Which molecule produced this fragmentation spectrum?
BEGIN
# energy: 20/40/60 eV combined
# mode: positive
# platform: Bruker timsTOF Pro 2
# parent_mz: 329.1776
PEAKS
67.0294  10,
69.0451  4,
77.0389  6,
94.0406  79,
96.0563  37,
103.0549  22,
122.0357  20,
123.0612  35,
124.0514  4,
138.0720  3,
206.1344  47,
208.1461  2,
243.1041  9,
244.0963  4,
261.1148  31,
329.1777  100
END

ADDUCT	[M+H]+
NEUTRAL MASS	328.1699
PRECURSOR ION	C18H22FN4O+
FRAGMENTS	261.1148 C13H14FN4O+; 243.1041 C13H12FN4+; 206.1344 C13H17FN+; 123.0612 C8H8F+; 122.0357 C5H4N3O+
DIAGNOSTIC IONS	77.0389 = phenyl
FORMULA	C18H21FN4O
RDBE	10
GROUPS	amide; aniline nitrogen; benzene ring; aryl fluoride
SMILES	Fc1cccc(CCN(C(=O)c2nccnc2N)C2CCCC2)c1
